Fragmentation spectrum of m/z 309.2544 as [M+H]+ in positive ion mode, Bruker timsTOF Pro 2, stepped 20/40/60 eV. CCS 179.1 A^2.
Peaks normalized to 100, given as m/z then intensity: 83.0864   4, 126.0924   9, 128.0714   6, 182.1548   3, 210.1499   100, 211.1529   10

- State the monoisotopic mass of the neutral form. 308.2464
- Label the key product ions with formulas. 210.1499 C12H20NO2+; 128.0714 C6H10NO2+; 126.0924 C7H12NO+; 83.0864 C6H11+
- Determine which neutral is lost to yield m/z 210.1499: C6H13N
- Identify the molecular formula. C18H32N2O2
- Rings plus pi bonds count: 4
- Contained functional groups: amide, pyrrolidine
- In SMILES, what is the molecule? CC(C(=O)N1CCC(C)(C)C1)C(C)C(=O)N1CCC(C)(C)C1
